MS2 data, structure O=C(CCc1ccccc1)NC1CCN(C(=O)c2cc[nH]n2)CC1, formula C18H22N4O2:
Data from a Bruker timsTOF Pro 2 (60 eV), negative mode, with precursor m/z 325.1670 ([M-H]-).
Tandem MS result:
67.031 69 C3H3N2-
95.026 65 C4H3N2O-
103.056 185 C8H7-
105.045 55 C6H5N2-
108.044 94 C6H6NO-
110.035 416 C4H4N3O-
110.039 76
110.061 63 C6H8NO-
131.053 143
147.083 68 C10H11O-
148.076 215 C9H10NO-
174.088 73
174.092 132 C11H12NO-
183.010 63
193.109 999 C9H13N4O-
194.107 52
231.151 46 C14H19N2O-
CCS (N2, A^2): 176.3
